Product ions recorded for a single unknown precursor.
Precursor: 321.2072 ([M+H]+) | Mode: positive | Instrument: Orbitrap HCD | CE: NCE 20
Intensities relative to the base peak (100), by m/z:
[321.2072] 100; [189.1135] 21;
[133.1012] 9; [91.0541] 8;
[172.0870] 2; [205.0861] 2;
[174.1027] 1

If [M+H]+ is correct, the neutral compound is 321.2072 - 1.0073 = 320.1999 Da.
Note: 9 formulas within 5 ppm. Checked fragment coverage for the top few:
C20H24N4 -0.5 ppm, 96%
C19H28O4 +3.6 ppm, 42%
C17H25FN4O -4.1 ppm, 96%
Result: C20H24N4 (-0.5 ppm, RDBE 11). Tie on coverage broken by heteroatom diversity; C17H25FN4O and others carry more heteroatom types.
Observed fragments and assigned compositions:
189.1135 C10H13N4+, loss of C10H12
133.1012 C10H13+, loss of C10H12N4
91.0541 C7H7+, loss of C13H18N4; benzyl/tropylium
Fragments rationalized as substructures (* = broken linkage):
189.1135 *NCc1cccnc1-n1ccnc1C
133.1012 *C(c1ccccc1)C(C)C
91.0541 *C(*)c1ccccc1
Taken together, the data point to Cc1nccn1-c1ncccc1CNC(c1ccccc1)C(C)C (C20H24N4).
